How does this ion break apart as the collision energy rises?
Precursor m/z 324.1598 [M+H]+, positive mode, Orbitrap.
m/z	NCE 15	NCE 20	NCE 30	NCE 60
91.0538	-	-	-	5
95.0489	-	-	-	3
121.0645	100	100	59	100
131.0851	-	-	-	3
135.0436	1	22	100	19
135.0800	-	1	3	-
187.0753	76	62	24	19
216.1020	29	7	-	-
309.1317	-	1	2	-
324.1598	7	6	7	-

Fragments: 216.1020 C13H14NO2+, 187.0753 C12H11O2+, 135.0436 C8H7O2+, 121.0645 C8H9O+
Formula: C20H21NO3
Smiles: COc1ccc(CNC(=O)c2oc3c(C)c(C)ccc3c2C)cc1
